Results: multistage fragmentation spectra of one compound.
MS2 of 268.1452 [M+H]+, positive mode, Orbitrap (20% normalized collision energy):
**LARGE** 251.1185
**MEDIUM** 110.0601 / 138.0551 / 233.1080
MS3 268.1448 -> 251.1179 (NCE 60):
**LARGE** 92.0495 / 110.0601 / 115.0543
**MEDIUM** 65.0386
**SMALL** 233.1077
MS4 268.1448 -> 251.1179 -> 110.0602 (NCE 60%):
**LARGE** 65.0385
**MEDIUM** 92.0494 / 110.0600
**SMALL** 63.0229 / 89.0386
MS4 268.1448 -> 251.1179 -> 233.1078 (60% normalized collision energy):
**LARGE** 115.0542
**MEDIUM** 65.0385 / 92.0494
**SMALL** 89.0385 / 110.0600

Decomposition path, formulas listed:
C16H18N3O+ -(H3N)-> C16H15N2O+ -(H2O)-> C16H13N2+
Formula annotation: C16H17N3O
Give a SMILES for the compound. Cc1cccc(C(=O)NC2Cc3ccccc3C2N)n1
